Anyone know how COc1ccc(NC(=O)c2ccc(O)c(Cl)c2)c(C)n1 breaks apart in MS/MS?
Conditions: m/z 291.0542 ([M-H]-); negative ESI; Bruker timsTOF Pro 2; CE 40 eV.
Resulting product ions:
above 30% of base peak: [122.049, 125.988, 126.996]
5-30%: [153.983]
